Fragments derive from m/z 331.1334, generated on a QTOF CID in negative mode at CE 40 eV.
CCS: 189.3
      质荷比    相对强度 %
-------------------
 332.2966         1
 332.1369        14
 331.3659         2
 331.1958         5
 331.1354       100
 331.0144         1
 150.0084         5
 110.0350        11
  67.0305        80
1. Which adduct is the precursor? [M-H]-
2. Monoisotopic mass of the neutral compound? 332.1404
3. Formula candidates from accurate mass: C17H21ClN4O (+0.9 ppm), C15H26ClN2O2P (-4.1 ppm), C20H17FN4 (-9.2 ppm); 60 CHNOPSFCl formulas within 10 ppm
4. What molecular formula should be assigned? C17H21ClN4O
5. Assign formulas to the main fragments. 110.0350 C4H4N3O-, 67.0305 C3H3N2-
6. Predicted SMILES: O=C(NCC1CCN(Cc2ccccc2Cl)CC1)c1cc[nH]n1
